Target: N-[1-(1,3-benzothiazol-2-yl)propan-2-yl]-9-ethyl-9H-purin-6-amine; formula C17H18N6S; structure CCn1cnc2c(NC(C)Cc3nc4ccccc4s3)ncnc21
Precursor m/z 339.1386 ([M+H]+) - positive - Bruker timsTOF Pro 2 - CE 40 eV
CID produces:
strong (>30%): 164.094 [C7H10N5+] 176.054 [C10H10NS+]
medium (5-30%): 136.063 [C5H6N5+] 162.078 [C7H8N5+] 190.109 [C9H12N5+]
weak (<5%): 109.011 148.022 [C8H6NS+]
